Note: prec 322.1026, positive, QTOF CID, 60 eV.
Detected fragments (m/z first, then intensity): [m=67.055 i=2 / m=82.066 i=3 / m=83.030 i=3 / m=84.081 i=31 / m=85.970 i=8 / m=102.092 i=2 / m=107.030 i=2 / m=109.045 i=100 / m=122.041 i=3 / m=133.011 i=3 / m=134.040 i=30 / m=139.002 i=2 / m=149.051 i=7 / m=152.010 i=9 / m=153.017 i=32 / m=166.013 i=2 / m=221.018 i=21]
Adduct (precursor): [M+H]+
neutral_monoisotopic_mass: 321.0947
Which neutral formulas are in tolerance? C9H16ClN7O4 (+0.3 ppm), C15H16FN3O2S (+1.9 ppm), C7H12F5N7O2 (-6.0 ppm), C13H20ClNO6 (-8.1 ppm); 60 CHNOPSFCl formulas within 10 ppm
Molecular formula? C15H16FN3O2S
Diagnostic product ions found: 109.045 = fluorobenzyl, 84.081 = tetrahydropyridinium (piperidine type)
Structure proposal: O=C(Nc1ncc(-c2ccccc2F)s1)N1CCC(O)CC1
